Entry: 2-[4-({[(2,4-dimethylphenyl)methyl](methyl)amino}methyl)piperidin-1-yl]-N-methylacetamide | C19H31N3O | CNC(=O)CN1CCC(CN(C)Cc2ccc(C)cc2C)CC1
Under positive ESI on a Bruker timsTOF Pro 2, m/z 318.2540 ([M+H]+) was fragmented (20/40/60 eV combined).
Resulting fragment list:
169.134: 999 <C9H17N2O+>
119.086: 338 <C9H11+>
110.097: 95 <C7H12N+>
91.054: 71 <C7H7+>
318.254: 61 <C19H32N3O+>
117.070: 22 <C9H9+>
101.071: 20 <C4H9N2O+>
